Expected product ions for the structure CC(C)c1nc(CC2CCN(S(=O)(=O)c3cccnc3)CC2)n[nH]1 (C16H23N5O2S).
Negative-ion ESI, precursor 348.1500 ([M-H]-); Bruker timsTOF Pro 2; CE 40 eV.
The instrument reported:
mass/charge  Rel. Int.  label
93.0450  21.5  C5H5N2-
157.0075  100.0  C5H5N2O2S-
164.1216  4.6
178.1355  21.6  C10H16N3-
